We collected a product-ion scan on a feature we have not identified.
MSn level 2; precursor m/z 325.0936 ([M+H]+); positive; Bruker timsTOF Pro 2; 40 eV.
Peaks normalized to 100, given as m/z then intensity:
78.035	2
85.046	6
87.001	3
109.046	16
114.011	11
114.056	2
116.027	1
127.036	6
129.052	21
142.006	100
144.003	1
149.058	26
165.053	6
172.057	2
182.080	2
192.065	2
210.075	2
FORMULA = C13H16ClF3N2O2
SMILES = Cn1cc(Cl)cc1C(=O)N1CCCCC1C(O)C(F)(F)F
